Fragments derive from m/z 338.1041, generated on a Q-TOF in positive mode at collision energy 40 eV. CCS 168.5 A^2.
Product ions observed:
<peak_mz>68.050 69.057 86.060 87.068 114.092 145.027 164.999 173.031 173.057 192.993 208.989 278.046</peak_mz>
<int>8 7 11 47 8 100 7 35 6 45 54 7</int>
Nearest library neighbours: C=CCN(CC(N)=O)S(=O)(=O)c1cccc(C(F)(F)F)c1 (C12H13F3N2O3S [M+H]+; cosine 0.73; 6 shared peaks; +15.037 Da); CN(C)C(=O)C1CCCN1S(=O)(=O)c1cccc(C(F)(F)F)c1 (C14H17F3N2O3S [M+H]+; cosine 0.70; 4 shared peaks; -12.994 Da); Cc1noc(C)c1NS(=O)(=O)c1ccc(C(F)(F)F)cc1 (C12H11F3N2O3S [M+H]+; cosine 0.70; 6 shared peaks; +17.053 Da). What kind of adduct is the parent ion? [M+H]+. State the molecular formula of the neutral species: C14H18F3NO3S. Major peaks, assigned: 208.989 C7H4F3O2S+, 192.993 C7H4F3OS+, 145.027 C7H4F3+, 114.092 C6H12NO+, 87.068 C4H9NO+, 86.060 C4H8NO+, 69.057 C4H7N+, 68.050 C4H6N+. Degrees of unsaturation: 5. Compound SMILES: CC(C)N(C)C(=O)C(C)S(=O)(=O)c1cccc(C(F)(F)F)c1. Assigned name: N-methyl-N-(propan-2-yl)-2-[3-(trifluoromethyl)benzenesulfonyl]propanamide.
